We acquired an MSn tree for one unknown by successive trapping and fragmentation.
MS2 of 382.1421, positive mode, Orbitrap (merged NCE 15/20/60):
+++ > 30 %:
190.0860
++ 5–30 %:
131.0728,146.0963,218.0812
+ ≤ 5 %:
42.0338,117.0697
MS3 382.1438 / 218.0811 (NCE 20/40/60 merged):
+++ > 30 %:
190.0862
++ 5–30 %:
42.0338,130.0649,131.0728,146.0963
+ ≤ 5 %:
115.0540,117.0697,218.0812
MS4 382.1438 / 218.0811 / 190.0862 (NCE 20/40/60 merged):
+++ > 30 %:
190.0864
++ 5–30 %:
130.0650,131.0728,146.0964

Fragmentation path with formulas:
C17H24N3O5S+, minus C5H12N2O2S gives C12H12NO3+, minus CO gives C11H12NO2+
Which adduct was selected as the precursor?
[M+H]+
Formula:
C17H23N3O5S
Please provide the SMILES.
COC(=O)N1CCc2ccccc2C1C(=O)N1CCN(S(C)(=O)=O)CC1
